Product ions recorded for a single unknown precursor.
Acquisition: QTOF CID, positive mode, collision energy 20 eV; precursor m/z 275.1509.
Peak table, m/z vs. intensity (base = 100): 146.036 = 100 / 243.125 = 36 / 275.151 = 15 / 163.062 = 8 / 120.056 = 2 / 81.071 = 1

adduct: [M+H]+
neutral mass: 274.1430
precursor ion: C14H19N4O2+
neutral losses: CH4O (methanol) to 243.125
formula: C14H18N4O2
groups: amide, methoxy, pyrazole
smiles: COC1CCCCC1NC(=O)c1cnn2ncccc12
